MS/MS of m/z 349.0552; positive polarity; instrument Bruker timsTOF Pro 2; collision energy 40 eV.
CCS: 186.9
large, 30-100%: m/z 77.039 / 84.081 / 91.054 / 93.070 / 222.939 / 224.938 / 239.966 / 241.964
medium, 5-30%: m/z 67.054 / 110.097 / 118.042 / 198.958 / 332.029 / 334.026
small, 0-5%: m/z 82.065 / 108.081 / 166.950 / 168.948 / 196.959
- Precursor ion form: [M+H]+
- Neutral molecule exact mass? 348.0473
- Formula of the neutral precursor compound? C16H17BrN2O2
- Which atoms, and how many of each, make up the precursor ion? C16H18BrN2O2+
- Fragment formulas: 222.939 C9H4BrO2+, 93.070 C7H9+, 91.054 C7H7+
- Informative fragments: 84.081 = tetrahydropyridinium (piperidine type); 77.039 = phenyl
- Total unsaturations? 9
- SMILES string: O=C(NC1CC2CCC(C1)N2)c1cc2cc(Br)ccc2o1
